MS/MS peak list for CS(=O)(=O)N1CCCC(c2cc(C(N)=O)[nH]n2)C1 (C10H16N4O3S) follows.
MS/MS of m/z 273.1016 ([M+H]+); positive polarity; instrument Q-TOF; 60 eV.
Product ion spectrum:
strong (>30%): 131.0608 121.0765 120.0583 119.0607 92.0498 83.0731 82.0656 80.0501 77.0391 68.0504
medium (5-30%): 148.0876 120.0814 107.0480 105.0448 104.0507 95.0605 94.0653 94.0532 93.0573 80.0377
Ion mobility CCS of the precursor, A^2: 159.3
